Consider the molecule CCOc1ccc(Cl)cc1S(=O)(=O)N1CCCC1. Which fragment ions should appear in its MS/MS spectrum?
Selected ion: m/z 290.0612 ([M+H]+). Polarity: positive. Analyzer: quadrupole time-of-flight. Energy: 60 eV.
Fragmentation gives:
s (30-100%) | 99.000 70.065
m (5-30%) | 146.967 91.054 72.984 114.995
w (0-5%) | 111.000 72.081
CCS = 156.6
